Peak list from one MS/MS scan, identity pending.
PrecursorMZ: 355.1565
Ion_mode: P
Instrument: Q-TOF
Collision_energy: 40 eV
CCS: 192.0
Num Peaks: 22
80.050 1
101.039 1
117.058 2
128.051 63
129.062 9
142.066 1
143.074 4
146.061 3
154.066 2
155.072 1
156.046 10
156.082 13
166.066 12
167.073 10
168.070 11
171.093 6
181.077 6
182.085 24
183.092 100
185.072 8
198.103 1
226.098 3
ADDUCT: [M+H]+
PRECURSOR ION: C22H19N4O+
FRAGMENTS: 183.092 C12H11N2+, 182.085 C12H10N2+, 168.070 C11H8N2+, 167.073 C12H9N+, 166.066 C12H8N+, 156.082 C11H10N+, 156.046 C10H6NO+, 128.051 C9H6N+
FORMULA: C22H18N4O
SMILES: O=C(c1ccc2ccccc2n1)N1CCc2c(cnn2-c2ccccc2)C1
